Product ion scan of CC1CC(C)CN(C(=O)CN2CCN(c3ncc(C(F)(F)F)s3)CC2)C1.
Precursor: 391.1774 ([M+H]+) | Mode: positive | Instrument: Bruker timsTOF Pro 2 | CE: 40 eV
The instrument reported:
large: 195.020 [C6H6F3N2S+]; 250.063 [C9H11F3N3S+]
medium: 82.066 [C5H8N+]; 221.036 [C8H8F3N2S+]
small: 80.050 [C5H6N+]; 207.020 [C7H6F3N2S+]; 219.020 [C8H6F3N2S+]
